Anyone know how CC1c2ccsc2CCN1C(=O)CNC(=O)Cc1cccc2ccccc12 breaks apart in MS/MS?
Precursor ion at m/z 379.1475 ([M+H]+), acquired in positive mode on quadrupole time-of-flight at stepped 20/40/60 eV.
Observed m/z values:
strong (>30%): 137.0427 [C8H9S+] 141.0706 [C11H9+] 154.0695 [C8H12NS+]
medium (5-30%): 97.0109 [C5H5S+] 125.0425 [C7H9S+] 153.0708 [C12H9+] 170.0973 [C12H12N+] 198.0919 [C13H12NO+] 211.0911 [C10H15N2OS+] 226.0870 [C14H12NO2+]
weak (<5%): 103.0550 115.0547
Collision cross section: 191.2
